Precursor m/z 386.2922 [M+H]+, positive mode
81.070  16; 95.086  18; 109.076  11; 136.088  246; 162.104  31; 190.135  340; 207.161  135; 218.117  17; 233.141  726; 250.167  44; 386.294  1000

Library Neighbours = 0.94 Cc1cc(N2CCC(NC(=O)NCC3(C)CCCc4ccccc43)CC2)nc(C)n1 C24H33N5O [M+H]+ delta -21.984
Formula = C22H35N5O
Groups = urea; piperidine; pyrimidine
Smiles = N(C(=O)NC1CCCCC12CCCC2)C1CCN(c2cc(CC)ncn2)CC1
Instrument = Bruker timsTOF Pro 2
Collision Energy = 20/40/60 eV combined
Ccs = 206.4
